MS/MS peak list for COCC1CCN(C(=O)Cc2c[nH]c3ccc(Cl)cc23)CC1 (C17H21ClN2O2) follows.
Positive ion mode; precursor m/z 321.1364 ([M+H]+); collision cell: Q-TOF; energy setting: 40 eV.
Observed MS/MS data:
HIGH, >30%: 98.0970 [C6H12N+] 164.0268 [C9H7ClN+] | MID, 5-30%: 130.1231 [C7H16NO+] | LOW, <5%: 128.0501 [C9H6N+]
CCS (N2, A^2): 178.6
